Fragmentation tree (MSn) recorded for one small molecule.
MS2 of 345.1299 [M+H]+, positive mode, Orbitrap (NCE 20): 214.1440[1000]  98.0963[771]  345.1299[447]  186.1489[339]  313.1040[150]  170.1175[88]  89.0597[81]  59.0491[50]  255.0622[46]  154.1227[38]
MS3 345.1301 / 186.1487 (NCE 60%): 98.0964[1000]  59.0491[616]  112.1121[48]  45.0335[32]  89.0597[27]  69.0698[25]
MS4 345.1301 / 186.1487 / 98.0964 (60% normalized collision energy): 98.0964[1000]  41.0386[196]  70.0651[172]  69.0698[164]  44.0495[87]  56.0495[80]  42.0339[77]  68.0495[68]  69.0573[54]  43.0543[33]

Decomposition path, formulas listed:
C15H25N2O3S2+, minus C5H5NOS2 gives C10H20NO2+, minus C4H8O2 gives C6H12N+
formula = C15H24N2O3S2
smiles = COCC(OC)C(=O)N1CCC(CSc2nc(C)cs2)CC1
